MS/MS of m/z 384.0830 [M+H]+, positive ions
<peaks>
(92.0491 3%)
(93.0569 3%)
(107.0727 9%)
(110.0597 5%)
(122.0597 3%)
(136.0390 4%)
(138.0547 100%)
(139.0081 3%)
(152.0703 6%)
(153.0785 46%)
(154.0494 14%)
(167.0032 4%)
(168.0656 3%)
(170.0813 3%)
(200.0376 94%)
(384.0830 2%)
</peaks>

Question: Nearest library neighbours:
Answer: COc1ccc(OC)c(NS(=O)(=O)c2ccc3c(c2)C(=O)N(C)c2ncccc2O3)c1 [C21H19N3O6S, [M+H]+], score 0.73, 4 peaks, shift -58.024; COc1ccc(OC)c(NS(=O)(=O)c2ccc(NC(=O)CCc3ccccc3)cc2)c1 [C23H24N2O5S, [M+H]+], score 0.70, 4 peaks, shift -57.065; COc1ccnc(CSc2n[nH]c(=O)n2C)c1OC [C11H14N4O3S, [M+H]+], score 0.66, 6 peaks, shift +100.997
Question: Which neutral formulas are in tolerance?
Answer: C15H13F3N5O2P (-0.5 ppm), C16H15F2N3O4S (+1.5 ppm), C19H11F6NO (+3.2 ppm); 79 CHNOPSFCl formulas within 5 ppm
Question: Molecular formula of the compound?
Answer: C16H15F2N3O4S
Question: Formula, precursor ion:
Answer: C16H16F2N3O4S+
Question: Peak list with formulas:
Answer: 200.0376 C8H10NO3S+; 153.0785 C8H11NO2+; 138.0547 C7H8NO2+
Question: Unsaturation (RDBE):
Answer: 10
Question: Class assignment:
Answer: Organoheterocyclic compounds > Benzimidazoles > Sulfinylbenzimidazoles
Question: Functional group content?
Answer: methoxy, benzene ring, pyridine, imidazole
Question: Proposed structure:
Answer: COc1ccnc(C[S+]([O-])c2nc3ccc(OC(F)F)cc3[nH]2)c1OC
Question: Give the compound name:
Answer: pantoprazole
Question: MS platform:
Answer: Orbitrap ID-X
Question: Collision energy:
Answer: merged NCE 15/20/60
